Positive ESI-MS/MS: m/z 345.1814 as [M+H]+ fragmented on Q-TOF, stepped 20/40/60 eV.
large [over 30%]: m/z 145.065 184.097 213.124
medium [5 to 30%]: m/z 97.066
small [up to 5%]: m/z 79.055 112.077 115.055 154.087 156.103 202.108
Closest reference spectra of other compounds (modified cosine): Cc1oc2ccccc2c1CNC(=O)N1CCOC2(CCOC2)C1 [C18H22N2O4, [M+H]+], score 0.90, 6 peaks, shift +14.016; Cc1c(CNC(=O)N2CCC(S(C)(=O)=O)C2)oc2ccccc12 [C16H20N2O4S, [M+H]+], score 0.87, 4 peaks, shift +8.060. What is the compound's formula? C19H24N2O4. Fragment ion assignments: 213.124 C10H17N2O3+, 184.097 C9H14NO3+, 145.065 C10H9O+, 115.055 C9H7+, 97.066 C6H9O+. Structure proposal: Cc1oc2ccccc2c1CNC(=O)N1CCOC2(CCCOC2)C1. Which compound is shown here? N-[(2-methyl-1-benzofuran-3-yl)methyl]-1,8-dioxa-4-azaspiro[5.5]undecane-4-carboxamide.
